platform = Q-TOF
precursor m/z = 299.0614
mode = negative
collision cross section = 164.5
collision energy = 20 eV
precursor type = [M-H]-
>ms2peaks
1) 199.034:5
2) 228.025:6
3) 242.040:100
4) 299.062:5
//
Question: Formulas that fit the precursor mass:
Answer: C14H12N4O2S (+1.9 ppm), C13H14ClF5 (-5.8 ppm), C7H14F5N2O3P (+8.2 ppm), C11H22ClO3PS (-9.7 ppm); 54 CHNOPSFCl formulas within 10 ppm
Question: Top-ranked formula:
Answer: C14H12N4O2S
Question: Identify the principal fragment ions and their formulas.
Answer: 242.040 C12H8N3OS-; 228.025 C11H6N3OS-
Question: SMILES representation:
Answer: C(C(=O)NC)n1cnc2c(-c3ccccc3)nsc2c1=O
